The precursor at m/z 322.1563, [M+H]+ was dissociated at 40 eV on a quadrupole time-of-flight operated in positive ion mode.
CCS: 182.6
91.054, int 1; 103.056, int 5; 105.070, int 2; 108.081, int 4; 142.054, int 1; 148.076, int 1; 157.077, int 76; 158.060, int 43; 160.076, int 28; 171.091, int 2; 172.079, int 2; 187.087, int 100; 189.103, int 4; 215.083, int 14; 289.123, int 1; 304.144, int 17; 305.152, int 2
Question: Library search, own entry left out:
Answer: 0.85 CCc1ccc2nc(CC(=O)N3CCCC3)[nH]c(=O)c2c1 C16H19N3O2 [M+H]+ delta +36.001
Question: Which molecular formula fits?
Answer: C19H19N3O2
Question: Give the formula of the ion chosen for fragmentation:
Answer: C19H20N3O2+
Question: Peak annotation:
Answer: 187.087 C11H11N2O+; 158.060 C10H8NO+; 157.077 C10H9N2+
Question: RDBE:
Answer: 12
Question: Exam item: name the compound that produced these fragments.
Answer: 2-(6-ethyl-4-oxo-3,4-dihydroquinazolin-2-yl)-N-(4-methylphenyl)acetamide
Question: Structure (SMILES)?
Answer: c1cc2nc(CC(=O)Nc3ccc(C)cc3)[nH]c(=O)c2cc1CC
